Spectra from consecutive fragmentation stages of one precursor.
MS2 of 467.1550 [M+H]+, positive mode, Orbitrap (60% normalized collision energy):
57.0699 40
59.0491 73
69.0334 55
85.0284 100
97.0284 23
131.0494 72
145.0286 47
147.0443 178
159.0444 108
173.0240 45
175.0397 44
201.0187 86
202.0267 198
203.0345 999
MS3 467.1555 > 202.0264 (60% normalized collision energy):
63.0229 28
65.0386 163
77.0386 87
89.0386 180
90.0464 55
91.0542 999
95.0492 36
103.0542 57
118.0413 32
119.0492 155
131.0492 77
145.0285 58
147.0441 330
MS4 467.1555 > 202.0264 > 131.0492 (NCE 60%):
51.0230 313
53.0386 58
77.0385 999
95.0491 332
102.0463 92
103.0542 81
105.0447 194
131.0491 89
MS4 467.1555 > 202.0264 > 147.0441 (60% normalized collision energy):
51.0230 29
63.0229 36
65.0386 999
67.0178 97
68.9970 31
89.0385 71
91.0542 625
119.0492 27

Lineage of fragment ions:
C22H27O11+ -(C11H21O7)-> C11H6O4+
{"formula": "C22H26O11", "class": "Furanocoumarins", "smiles": "OCC1OC(OC(C)(C)C(O)COc2c3ccoc3cc3oc(=O)ccc23)C(O)C(O)C1O", "reported_from": "Prangos pabularia"}
